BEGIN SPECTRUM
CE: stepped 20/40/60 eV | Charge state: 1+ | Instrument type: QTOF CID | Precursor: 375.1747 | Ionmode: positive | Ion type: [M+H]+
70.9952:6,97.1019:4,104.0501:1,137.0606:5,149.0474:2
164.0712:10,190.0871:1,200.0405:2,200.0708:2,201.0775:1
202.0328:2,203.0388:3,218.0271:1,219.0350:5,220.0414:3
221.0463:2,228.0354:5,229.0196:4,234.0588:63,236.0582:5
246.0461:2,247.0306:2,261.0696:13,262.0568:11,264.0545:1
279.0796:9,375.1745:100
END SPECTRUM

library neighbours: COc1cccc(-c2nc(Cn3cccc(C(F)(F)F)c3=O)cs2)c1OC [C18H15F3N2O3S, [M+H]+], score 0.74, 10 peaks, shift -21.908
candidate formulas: C15H29F3N2OS2 (+0.2 ppm), C28H22O (+1.0 ppm), C10H27N6O7P (-1.2 ppm), C18H31O4PS (-1.7 ppm), C20H26N2O3S (+2.7 ppm); 89 CHNOPSFCl formulas within 10 ppm
formula: C20H26N2O3S
rdbe: 9
smiles: COc1cccc(-c2nc(CC(=O)NC3CCC(C)CC3)cs2)c1OC
